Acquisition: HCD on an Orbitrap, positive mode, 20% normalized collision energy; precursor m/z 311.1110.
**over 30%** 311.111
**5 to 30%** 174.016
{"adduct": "[M+H]+", "candidate_formulas": "C14H13F3N4O (-1.4 ppm), C11H20ClFN4OS (+2.2 ppm), C17H12F2N4 (+2.3 ppm), C13H17F3O5 (+3.0 ppm); 24 CHNOPSFCl formulas within 5 ppm", "formula": "C14H13F3N4O", "smiles": "O=C(c1ccc(C(F)(F)F)nc1)N1CC(Cn2ccnc2)C1", "name": "5-{3-[(1H-imidazol-1-yl)methyl]azetidine-1-carbonyl}-2-(trifluoromethyl)pyridine"}
